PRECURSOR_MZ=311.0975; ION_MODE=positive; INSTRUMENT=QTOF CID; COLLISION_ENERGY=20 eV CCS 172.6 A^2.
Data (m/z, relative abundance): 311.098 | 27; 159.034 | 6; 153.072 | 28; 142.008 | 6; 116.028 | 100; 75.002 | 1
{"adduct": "[M+H]+", "formula": "C13H15FN4O2S", "smiles": "COc1ccc(C(C)NC(=O)Nc2nnc(C)s2)cc1F"}
